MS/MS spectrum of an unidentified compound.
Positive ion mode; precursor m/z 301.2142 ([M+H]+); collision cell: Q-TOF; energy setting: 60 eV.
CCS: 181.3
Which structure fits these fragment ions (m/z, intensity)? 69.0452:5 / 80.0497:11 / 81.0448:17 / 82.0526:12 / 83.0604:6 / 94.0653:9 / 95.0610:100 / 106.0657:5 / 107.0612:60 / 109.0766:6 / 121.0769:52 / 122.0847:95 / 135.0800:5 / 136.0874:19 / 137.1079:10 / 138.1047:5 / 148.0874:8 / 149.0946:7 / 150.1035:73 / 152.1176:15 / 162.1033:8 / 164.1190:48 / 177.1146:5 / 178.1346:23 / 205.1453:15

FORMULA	C16H24N6
SMILES	CC(C)c1nccc(N2CCN(Cc3ccnn3C)CC2)n1
NAME	4-{4-[(1-methyl-1H-pyrazol-5-yl)methyl]piperazin-1-yl}-2-(propan-2-yl)pyrimidine
